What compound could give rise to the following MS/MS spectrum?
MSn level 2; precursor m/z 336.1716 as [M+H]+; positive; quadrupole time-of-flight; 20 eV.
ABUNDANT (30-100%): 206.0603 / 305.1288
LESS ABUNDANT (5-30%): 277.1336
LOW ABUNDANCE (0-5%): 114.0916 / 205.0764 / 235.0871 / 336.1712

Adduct [M+H]+ -> M = 336.1716 - 1.0073 = 335.1643 Da
Candidate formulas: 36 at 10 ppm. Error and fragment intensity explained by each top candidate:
C12H23ClFN7O +2.0 ppm, 98%
C11H23FN7O2P +2.5 ppm, 100%
C20H21N3O2 +2.8 ppm, 100%
C12H22F5N3O2 +3.3 ppm, 100%
Result: C20H21N3O2 (+2.8 ppm, RDBE 12). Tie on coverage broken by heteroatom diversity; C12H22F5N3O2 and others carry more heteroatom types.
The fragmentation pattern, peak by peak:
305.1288 C19H17N2O2+, loss of methylamine (CH5N)
277.1336 C18H17N2O+, loss of C2H5NO
206.0603 C14H8NO+, loss of C6H14N2O
205.0764 C14H9N2+, loss of C6H13NO2
Here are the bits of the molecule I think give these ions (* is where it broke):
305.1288 *C(=O)C(C)(C)CNC(=O)c1ccccc1-c1ccccc1C#N
277.1336 *C(C)(C)CNC(=O)c1ccccc1-c1ccccc1C#N
206.0603 *C(=O)c1ccccc1-c1ccccc1C#N
Annotation: CNC(=O)C(C)(C)CNC(=O)c1ccccc1-c1ccccc1C#N, C20H21N3O2
